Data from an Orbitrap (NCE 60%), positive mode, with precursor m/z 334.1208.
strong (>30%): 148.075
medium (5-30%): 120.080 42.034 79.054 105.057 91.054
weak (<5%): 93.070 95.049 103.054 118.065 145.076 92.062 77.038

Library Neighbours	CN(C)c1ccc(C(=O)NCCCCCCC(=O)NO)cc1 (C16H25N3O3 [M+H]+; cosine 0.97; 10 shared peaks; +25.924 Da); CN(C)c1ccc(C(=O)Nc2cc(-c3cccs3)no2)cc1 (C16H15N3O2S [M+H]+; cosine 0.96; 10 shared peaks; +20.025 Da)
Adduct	[M+H]+
Formula	C16H19N3O3S
Smiles	C(C)OC(=O)c1sc(NC(=O)c2ccc(N(C)C)cc2)nc1C
